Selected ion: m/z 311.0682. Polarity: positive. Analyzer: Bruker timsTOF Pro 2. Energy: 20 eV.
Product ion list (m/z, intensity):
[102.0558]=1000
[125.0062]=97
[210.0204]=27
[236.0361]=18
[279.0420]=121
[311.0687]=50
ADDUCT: [M+H]+
FORMULA: C11H13F3N2O3S
SMILES: COC(=O)NCCN=S(=O)(c1ccccc1)C(F)(F)F
